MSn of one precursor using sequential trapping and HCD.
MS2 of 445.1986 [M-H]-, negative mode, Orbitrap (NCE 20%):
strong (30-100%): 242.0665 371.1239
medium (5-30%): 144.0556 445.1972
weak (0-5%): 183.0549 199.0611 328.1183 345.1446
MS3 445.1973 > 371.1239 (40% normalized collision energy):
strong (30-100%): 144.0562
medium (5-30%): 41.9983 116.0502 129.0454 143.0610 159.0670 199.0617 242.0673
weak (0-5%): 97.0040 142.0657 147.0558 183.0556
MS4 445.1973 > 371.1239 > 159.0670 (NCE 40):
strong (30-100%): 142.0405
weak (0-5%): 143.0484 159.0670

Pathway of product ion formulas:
C24H25N6O3- -(C4H10O)-> C20H15N6O2- -(C12H8N2O2)-> C8H7N4-
Which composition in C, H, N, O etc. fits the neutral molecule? C24H26N6O3. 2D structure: CC(C)(C)OC(=O)NC(Cc1c[nH]c2ccccc12)C(=O)NNc1ncnc2ccccc12.
